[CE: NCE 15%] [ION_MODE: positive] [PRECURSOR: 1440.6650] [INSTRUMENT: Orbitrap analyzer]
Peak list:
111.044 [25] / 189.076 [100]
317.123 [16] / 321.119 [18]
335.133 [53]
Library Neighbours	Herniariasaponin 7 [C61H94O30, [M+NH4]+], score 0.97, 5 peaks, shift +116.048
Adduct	[M+NH4]+
Formula	C66H102O33
Class	Terpene glycosides
Np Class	Terpenoids / Triterpenoids
Groups	carboxylic acid; ester; aldehyde; alcohol; glycoside
Smiles	C1(CO)OC(OC2C(OC(C)=O)C(C)OC(OC(=O)C34CCC(C)(C)CC3C3=CCC5C6(C)CCC(OC7OC(C(=O)O)C(O)C(O)C7OC7OC(CO)C(O)C(O)C7O)C(C)(C=O)C6CCC5(C)C3(C)CC4O)C2OC2OC(C)C(OC3OCC(O)C(O)C3O)C(O)C2O)C(O)C1O
